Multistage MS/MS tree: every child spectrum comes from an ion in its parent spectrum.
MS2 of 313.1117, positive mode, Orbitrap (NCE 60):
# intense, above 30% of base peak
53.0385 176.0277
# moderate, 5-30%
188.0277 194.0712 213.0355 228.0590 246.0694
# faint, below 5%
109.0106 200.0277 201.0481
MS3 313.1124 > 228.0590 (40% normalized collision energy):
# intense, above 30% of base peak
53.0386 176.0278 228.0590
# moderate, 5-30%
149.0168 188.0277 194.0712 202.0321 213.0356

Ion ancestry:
C16H17N4OS+ -(C4H7NO)-> C12H10N3S+
Ion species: [M+H]+. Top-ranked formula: C16H16N4OS. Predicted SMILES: CCc1cc(C(=O)NC2CC2)nc2cc(-c3ccsc3)nn12. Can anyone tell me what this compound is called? N-CYCLOPROPYL-7-ETHYL-2-(THIOPHEN-3-YL)PYRAZOLO[1,5-A]PYRIMIDINE-5-CARBOXAMIDE.
